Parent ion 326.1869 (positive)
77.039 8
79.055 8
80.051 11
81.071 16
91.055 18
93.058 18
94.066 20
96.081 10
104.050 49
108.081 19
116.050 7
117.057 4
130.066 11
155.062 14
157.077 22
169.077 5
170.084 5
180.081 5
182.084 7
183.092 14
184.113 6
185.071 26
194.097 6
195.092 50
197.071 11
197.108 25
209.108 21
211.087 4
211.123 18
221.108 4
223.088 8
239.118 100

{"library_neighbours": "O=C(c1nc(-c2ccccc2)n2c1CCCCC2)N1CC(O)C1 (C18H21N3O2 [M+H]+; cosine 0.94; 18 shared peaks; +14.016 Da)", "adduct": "[M+H]+", "candidate_formulas": "C19H23N3O2 (+1.8 ppm), C14H21F2N7 (-9.3 ppm), C17H22F3N3 (+9.4 ppm); 26 CHNOPSFCl formulas within 10 ppm", "formula": "C19H23N3O2", "fragments": "239.118 C15H15N2O+; 197.108 C13H13N2+; 195.092 C13H11N2+; 185.071 C11H9N2O+; 157.077 C10H9N2+", "smiles": "O=C(c1nc(-c2ccccc2)n2c1CCCCC2)N1CC(CO)C1", "instrument": "Bruker timsTOF Pro 2", "collision_energy": "60 eV", "ccs": "180.5"}
